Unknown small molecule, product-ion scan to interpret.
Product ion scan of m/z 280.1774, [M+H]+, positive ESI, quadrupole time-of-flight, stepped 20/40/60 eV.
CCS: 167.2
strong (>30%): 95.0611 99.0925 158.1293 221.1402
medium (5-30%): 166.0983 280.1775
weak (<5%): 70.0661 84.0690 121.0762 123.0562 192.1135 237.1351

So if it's [M+H]+, the molecule itself is 280.1774 - 1.0073 = 279.1701 Da.
Mass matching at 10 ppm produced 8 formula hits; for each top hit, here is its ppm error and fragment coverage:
C10H22FN5O3 -1.9 ppm, 98%
C13H21N5O2 +2.1 ppm, 100%
C11H26N3O3P -3.8 ppm, 75%
C8H22ClN9 +5.2 ppm, 78%
Record: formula C13H21N5O2; mass accuracy +2.1 ppm; RDBE 6; chosen by fragment support.
Consistent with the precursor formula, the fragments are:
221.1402 C11H17N4O+, loss of C2H5NO
192.1135 C10H14N3O+, loss of C3H8N2O
166.0983 C8H12N3O+, loss of C5H10N2O
158.1293 C7H16N3O+, loss of C6H6N2O
123.0562 C6H7N2O+, loss of C7H15N3O
99.0925 C5H11N2+, loss of C8H11N3O2
95.0611 C5H7N2+, loss of C8H15N3O2
Fragment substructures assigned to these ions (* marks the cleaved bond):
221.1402 *CN1CCN(C(=O)Cc2cnn(C)c2)CC1
192.1135 *CCN(CC*)C(=O)Cc1cnn(C)c1
158.1293 *N1CCN(CC(=O)NC)CC1
123.0562 *C(=O)Cc1cnn(C)c1
Here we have N-methyl-2-{4-[2-(1-methyl-1H-pyrazol-4-yl)acetyl]piperazin-1-yl}acetamide, C13H21N5O2, whose SMILES is CNC(=O)CN1CCN(C(=O)Cc2cnn(C)c2)CC1.
